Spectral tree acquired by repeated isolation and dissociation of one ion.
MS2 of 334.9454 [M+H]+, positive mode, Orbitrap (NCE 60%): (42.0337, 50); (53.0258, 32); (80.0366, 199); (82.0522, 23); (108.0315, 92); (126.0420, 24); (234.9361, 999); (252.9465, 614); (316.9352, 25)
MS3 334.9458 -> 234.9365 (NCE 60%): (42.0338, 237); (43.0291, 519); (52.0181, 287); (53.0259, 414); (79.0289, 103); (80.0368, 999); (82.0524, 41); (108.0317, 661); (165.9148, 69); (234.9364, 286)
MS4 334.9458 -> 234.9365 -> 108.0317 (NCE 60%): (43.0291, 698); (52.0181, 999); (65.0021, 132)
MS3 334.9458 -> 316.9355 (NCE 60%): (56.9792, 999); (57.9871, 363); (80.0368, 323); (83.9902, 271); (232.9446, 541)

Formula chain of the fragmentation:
C8H8IN4OS+ -(C3H4N2S)-> C5H4IN2O+ -(I)-> C5H4N2O+
C8H8IN4OS+ -(H2O)-> C8H6IN4S+
formula: C8H7IN4OS
smiles: Cn1cc(I)c(C(=O)Nc2nccs2)n1
